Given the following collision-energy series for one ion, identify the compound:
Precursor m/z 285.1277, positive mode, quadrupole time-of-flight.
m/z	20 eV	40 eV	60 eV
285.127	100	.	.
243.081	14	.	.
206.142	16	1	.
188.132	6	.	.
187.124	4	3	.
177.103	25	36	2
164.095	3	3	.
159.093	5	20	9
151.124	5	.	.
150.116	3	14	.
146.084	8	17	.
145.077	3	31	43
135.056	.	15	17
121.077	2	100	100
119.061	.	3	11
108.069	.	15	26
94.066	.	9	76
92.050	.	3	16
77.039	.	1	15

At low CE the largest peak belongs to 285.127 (C13H21N2O3S+); by high CE, 121.077 (C7H9N2+) is largest.
Question: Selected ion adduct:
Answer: [M+H]+
Question: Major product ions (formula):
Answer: 243.081 C10H15N2O3S+, 206.142 C12H18N2O+, 177.103 C10H13N2O+, 159.093 C10H11N2+, 150.116 C9H14N2+, 146.084 C9H10N2+, 145.077 C9H9N2+, 135.056 C7H7N2O+
Question: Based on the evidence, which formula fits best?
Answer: C13H20N2O3S
Question: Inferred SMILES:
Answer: CCCNc1ccccc1NC(=O)C(C)S(C)(=O)=O
